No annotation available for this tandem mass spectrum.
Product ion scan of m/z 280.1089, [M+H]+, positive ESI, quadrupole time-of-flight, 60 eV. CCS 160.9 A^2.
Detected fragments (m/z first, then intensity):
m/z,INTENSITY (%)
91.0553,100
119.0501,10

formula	C16H13N3O2
groups	amide; benzene ring
name	2-methyl-N-(4-phenyl-1,2,5-oxadiazol-3-yl)benzamide
smiles	c1(C)ccccc1C(=O)Nc1nonc1-c1ccccc1
